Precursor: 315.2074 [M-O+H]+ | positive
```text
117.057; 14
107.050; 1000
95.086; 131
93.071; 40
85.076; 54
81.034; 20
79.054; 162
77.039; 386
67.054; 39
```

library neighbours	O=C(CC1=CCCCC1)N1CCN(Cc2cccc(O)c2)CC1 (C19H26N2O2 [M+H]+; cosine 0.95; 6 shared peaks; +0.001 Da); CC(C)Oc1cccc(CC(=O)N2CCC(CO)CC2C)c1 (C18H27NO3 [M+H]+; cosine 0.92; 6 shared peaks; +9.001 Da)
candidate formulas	C19H26N2O3 (+2.1 ppm), C9H27FN8O2S (-3.4 ppm), C14H26F4N2O2 (+6.0 ppm); 25 CHNOPSFCl formulas within 10 ppm
formula	C19H26N2O3
fragments	107.050 C7H7O+, 95.086 C7H11+, 85.076 C4H9N2+, 79.054 C6H7+, 77.039 C6H5+
diagnostic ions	77.039 = phenyl
groups	amide, methoxy, benzene ring
smiles	COCCC1(CNC(=O)C2Cc3ccccc3CN2C(C)=O)CC1
instrument	Bruker timsTOF Pro 2
collision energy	60 eV
ccs	183.4
